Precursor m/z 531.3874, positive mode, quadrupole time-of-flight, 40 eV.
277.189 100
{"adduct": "[2M+Na]+", "formula": "C14H26N2O2", "precursor_ion": "C28H52N4NaO4+"}
